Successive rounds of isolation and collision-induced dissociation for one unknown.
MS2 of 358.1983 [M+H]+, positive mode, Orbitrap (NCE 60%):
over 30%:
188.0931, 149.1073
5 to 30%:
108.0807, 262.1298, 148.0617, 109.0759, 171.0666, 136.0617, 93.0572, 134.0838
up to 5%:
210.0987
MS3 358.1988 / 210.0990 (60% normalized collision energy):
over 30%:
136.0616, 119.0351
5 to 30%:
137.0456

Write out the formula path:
C17H24N7O2+, minus C9H12N2 gives C8H12N5O2+
{"formula": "C17H23N7O2", "smiles": "Cc1n[nH]c(C)c1C1CCCN1c1ncnc2c1ncn2C(CO)CO"}
